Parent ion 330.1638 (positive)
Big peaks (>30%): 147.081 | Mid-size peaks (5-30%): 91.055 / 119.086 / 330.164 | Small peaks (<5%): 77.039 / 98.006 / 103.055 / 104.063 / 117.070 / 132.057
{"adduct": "[M+H]+", "formula": "C18H23N3OS", "diagnostic_ions": "91.055 = benzyl/tropylium", "smiles": "CC(C)c1ccc(C(=O)N2CCN(Cc3cncs3)CC2)cc1", "instrument": "Bruker timsTOF Pro 2", "collision_energy": "20/40/60 eV combined", "ccs": "189.3"}
